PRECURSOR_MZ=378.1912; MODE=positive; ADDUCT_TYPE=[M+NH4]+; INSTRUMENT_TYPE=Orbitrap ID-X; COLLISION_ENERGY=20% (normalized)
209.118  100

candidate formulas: C16H20F4N4O (+0.1 ppm), C20H24O6 (+0.2 ppm), C12H28N2O8S (+2.0 ppm), C11H18F2N10O2 (-2.4 ppm), C14H25F4N2O2P (-4.5 ppm); 40 CHNOPSFCl formulas within 5 ppm
formula: C20H24O6
precursor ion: C20H28NO6+
fragments: 209.118 C12H17O3+
groups: aldehyde, methoxy, benzene ring
smiles: COc1cc(C=O)ccc1OC(C)Cc1cc(OC)c(OC)c(OC)c1
